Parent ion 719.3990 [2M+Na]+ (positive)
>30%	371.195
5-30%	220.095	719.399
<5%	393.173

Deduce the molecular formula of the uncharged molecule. C19H28N2O4. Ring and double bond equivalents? 7. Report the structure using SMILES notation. CC(C)(C)c1cnc(CCC(=O)N2C(C(=O)O)CC3CCCCC32)o1. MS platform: Bruker timsTOF Pro 2. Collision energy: 20/40/60 eV combined. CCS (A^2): 270.8.
